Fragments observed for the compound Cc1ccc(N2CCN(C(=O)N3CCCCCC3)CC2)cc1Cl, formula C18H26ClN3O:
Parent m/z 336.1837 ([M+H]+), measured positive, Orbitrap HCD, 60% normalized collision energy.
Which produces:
strong (>30%): 55.054 [C4H7+] 83.085 [C6H11+]
medium (5-30%): 70.065 [C4H8N+] 98.096 [C6H12N+] 126.091 [C7H12NO+]
weak (<5%): 81.069 [C6H9+] 115.054 [C9H7+]
